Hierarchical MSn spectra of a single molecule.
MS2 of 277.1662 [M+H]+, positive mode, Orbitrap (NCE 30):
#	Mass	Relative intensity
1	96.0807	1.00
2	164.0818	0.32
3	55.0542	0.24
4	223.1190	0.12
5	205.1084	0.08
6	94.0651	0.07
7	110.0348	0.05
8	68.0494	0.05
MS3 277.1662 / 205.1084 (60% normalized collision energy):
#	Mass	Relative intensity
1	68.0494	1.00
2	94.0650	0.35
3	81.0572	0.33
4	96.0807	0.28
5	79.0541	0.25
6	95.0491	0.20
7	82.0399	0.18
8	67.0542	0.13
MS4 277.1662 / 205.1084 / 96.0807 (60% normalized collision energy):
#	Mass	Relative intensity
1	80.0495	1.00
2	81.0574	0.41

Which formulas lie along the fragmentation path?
C14H21N4O2+, minus C4H8O gives C10H13N4O+, minus C4H3N3O gives C6H10N+
{"formula": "C14H20N4O2", "smiles": "c1(NC(=O)N2CC(O)C3(CC3)C2)cnn(CC2CC2)c1"}
